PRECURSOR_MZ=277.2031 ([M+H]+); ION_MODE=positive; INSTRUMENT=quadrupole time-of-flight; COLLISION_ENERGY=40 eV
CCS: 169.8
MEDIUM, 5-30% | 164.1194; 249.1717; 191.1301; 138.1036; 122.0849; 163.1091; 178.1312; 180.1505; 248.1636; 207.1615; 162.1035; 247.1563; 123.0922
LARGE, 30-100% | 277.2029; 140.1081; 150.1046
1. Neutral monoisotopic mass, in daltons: 276.1950
2. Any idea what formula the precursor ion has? C15H25N4O+
3. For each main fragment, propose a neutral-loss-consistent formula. 249.1717 C13H21N4O+; 191.1301 C10H15N4+; 164.1194 C9H14N3+; 150.1046 C8H12N3+; 140.1081 C8H14NO+
4. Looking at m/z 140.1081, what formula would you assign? C8H14NO+
5. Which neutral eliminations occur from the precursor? C2H4 (ethylene) to 249.1717
6. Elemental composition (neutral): C15H24N4O
7. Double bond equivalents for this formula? 6
8. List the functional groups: lactam, aniline nitrogen, piperazine, pyrimidine
9. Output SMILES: CCC1C(=O)N(CC)CCN1c1ccnc(C(C)C)n1
10. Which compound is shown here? 1,3-diethyl-4-[2-(propan-2-yl)pyrimidin-4-yl]piperazin-2-one
